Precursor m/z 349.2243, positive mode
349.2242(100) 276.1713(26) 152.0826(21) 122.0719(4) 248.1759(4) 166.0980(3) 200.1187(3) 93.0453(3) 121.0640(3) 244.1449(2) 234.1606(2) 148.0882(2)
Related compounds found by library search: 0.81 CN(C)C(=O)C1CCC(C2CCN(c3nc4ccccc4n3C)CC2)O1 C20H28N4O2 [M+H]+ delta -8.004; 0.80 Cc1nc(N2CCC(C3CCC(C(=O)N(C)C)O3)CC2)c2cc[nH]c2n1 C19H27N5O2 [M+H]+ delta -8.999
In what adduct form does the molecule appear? [M+H]+
Candidate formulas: C11H28N10OS (+0.6 ppm), C18H28N4O3 (+2.5 ppm), C13H28F4N4O2 (+6.3 ppm), C15H29F5N2O (-8.6 ppm), C16H27F3N4O (+9.6 ppm); 21 CHNOPSFCl formulas within 10 ppm
Anyone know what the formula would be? C18H28N4O3
Canonical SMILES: C1(C2CCN(c3cc(COC)ncn3)CC2)CCC(C(=O)N(C)C)O1
MS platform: Bruker timsTOF Pro 2
Energy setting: stepped 20/40/60 eV
CCS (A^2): 181.5
